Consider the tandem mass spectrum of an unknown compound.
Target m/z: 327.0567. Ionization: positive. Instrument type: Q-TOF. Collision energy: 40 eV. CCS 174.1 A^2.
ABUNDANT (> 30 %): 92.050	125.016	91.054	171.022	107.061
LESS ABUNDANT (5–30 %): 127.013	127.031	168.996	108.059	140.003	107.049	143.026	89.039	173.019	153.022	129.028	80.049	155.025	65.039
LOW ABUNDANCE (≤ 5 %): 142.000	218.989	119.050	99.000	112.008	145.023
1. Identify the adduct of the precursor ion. [M+H]+
2. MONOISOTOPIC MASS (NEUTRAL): 326.0492
3. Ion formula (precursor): C14H16ClN2O3S+
4. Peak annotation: 125.016 C7H6Cl+, 92.050 C6H6N+, 91.054 C7H7+
5. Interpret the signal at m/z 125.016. C7H6Cl+
6. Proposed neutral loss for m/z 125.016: C7H10N2O3S
7. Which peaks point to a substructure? 125.016 = chlorobenzyl
8. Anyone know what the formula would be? C14H15ClN2O3S
9. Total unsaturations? 8
10. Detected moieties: methoxy; sulfonamide; benzene ring; pyridine; aryl chloride
11. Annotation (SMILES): COc1cc(C)c(Cl)cc1S(=O)(=O)NCc1ccccn1
